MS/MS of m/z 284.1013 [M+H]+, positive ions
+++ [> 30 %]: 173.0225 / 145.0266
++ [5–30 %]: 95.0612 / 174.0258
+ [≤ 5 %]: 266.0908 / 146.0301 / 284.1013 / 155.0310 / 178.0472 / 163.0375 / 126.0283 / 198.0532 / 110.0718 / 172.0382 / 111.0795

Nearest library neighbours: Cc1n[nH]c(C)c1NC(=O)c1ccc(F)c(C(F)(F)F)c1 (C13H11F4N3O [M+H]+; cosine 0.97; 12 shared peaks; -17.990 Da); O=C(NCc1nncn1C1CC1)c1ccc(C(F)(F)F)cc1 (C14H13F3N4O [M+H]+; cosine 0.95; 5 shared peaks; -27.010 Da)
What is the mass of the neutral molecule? 283.0932
Possible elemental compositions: C9H18ClN3O5 (+1.9 ppm), C13H12F3N3O (+2.7 ppm), C13H15F2N3S (-5.1 ppm), C15H13N3O3 (-5.9 ppm), C8H19ClN5O2P (-8.7 ppm); 31 CHNOPSFCl formulas within 10 ppm
Provide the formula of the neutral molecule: C13H12F3N3O
Give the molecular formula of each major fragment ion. 266.0908 C13H11F3N3+; 173.0225 C8H4F3O+; 145.0266 C7H4F3+
Structural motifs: amide, benzene ring, pyrazole, trifluoromethyl
Assigned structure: Cc1n[nH]c(C)c1NC(=O)c1cccc(C(F)(F)F)c1
Substance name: N-(3,5-dimethyl-1H-pyrazol-4-yl)-3-(trifluoromethyl)benzamide
Which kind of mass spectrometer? Bruker timsTOF Pro 2
Which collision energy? 40 eV
Collision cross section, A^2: 171.7
